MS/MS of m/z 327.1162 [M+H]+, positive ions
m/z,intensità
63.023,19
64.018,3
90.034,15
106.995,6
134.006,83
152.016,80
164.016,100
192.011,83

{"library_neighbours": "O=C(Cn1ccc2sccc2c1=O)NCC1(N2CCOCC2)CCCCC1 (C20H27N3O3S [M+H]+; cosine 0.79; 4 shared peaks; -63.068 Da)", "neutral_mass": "326.1089", "candidate_formulas": "C18H18N2O2S (+0.1 ppm), C10H22N4O4S2 (+2.1 ppm), C15H16F6O (-4.9 ppm); 33 CHNOPSFCl formulas within 5 ppm", "formula": "C18H18N2O2S", "fragments": "192.011 C9H6NO2S+; 164.016 C8H6NOS+; 152.016 C7H6NOS+; 134.006 C7H4NS+; 90.034 C6H4N+", "smiles": "CC(C)c1cccc(NC(=O)Cn2ccc3sccc3c2=O)c1", "name": "2-{4-OXO-4H,5H-THIENO[3,2-C]PYRIDIN-5-YL}-N-[3-(PROPAN-2-YL)PHENYL]ACETAMIDE", "instrument": "Orbitrap ID-X, MSn scans merged into one pseudo-MS2", "collision_energy": "stepped or merged NCE 15/20/40/60"}
